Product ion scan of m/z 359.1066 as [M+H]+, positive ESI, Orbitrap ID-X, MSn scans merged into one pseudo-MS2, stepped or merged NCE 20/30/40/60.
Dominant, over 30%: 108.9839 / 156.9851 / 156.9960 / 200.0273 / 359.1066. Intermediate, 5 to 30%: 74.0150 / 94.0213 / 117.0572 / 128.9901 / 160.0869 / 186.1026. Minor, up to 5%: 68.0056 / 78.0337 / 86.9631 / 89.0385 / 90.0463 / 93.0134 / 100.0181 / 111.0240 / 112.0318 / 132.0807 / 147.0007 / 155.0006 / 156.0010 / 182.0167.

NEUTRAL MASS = 358.0997
CANDIDATE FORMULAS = C18H16ClFN4O (-1.0 ppm), C12H24Cl2N4O2S (-1.1 ppm), C18H18N2O4S (+1.7 ppm), C23H15FO3 (-3.3 ppm), C12H20F2N2O6S (-4.7 ppm); 56 CHNOPSFCl formulas within 5 ppm
FORMULA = C18H16ClFN4O
PRECURSOR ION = C18H17ClFN4O+
SMILES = Cc1cc(-c2cccnc2)nn1CCNC(=O)c1c(F)cccc1Cl
